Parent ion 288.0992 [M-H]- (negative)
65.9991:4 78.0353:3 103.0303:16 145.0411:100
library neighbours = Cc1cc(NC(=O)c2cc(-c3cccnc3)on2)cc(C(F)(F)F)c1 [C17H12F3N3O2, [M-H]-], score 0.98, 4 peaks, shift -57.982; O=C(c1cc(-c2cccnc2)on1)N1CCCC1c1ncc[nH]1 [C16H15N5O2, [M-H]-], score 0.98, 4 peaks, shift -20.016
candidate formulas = C14H15N3O4 (+0.8 ppm), C7H21ClN5O3P (-2.0 ppm), C9H18F3N3O2S (-2.4 ppm), C12H20NO5P (-5.0 ppm), C10H21ClFNO5 (-9.5 ppm); 31 CHNOPSFCl formulas within 10 ppm
formula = C14H15N3O4
rdbe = 9
groups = carboxylic acid, amide, pyridine
smiles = CC(C)C(NC(=O)c1cc(-c2cccnc2)on1)C(=O)O
instrument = Bruker timsTOF Pro 2
collision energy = 20/40/60 eV combined
ccs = 176.8
